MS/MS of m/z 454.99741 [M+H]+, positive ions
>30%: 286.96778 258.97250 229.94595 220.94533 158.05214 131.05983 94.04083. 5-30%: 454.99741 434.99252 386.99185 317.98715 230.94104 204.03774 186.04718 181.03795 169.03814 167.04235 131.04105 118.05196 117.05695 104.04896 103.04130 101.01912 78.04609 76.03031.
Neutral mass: 453.9914. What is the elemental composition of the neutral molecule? C14H11F4IN4O. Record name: 2-[3,5-bis(difluoromethyl)-1H-pyrazol-1-yl]-N'-(3-iodobenzylidene)acetohydrazide. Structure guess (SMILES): O=C(Cn1nc(C(F)F)cc1C(F)F)NN=Cc1cccc(I)c1. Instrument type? Orbitrap ID-X. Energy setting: merged NCE 20/30/60.
